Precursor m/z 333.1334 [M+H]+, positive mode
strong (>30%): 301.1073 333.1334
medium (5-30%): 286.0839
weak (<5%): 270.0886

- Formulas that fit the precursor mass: C18H20O6 (+0.4 ppm), C9H22F2N6OS2 (-1.0 ppm), C12H13FN10O (+1.0 ppm), C10H18FN8O2P (-4.0 ppm); 35 CHNOPSFCl formulas within 5 ppm
- What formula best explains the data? C18H20O6
- Compound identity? methyl 2',4',6,6'-tetramethoxy[1,1'-biphenyl]-3-carboxylate
- Connectivity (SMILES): c1cc(C(=O)OC)cc(-c2c(OC)cc(OC)cc2OC)c1OC
- MS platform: Orbitrap ID-X
- Energy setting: 20% (normalized)
